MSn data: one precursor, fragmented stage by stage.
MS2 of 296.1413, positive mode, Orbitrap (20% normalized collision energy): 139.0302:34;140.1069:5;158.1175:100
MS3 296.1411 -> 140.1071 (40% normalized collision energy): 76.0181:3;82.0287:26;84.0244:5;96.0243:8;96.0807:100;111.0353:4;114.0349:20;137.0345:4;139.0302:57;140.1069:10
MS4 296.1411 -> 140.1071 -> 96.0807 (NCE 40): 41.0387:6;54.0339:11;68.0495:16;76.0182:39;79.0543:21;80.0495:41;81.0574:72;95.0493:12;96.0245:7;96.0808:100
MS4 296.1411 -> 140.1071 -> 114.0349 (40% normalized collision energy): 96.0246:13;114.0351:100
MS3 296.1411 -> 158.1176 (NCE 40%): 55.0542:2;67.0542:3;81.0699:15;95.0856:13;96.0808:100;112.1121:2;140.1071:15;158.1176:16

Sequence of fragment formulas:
C14H19FN3O3+ -(C6H5FN2O2)-> C8H14NO+ -(C2H4O)-> C6H10N+
C14H19FN3O3+ -(C6H3FN2O)-> C8H16NO2+
Question: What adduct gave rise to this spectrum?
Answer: [M+H]+
Question: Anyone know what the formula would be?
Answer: C14H18FN3O3
Question: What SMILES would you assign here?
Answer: O=C(O)CCC1CCCN(C(=O)Nc2cncc(F)c2)C1
